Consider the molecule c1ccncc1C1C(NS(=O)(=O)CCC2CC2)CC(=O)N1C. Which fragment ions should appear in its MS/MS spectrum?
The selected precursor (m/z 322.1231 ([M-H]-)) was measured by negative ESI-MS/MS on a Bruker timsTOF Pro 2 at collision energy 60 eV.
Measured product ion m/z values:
> 79.982 1000
> 78.974 761
> 63.963 359
> 188.082 327
> 106.065 173
> 78.035 160
> 61.973 74
> 118.031 53
> 78.040 47
> 92.051 32
Collision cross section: 177.7
